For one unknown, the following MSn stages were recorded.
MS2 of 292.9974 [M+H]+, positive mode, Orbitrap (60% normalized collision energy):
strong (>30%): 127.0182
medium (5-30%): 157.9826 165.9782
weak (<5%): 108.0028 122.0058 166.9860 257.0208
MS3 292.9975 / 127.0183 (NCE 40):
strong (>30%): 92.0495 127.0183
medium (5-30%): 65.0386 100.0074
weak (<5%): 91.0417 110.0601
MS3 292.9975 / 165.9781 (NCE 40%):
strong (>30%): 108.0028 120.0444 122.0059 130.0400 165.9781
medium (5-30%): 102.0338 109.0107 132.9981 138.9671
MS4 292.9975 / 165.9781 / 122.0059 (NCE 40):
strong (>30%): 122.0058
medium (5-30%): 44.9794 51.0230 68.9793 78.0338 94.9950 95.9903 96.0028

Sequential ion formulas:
C13H10ClN2S2+, minus C7H4NS2 gives C6H6ClN+
C13H10ClN2S2+, minus C6H6ClN gives C7H4NS2+, minus CS gives C6H4NS+
Formula: C13H9ClN2S2
Structure, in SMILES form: Nc1ccc(Sc2nc3ccccc3s2)c(Cl)c1
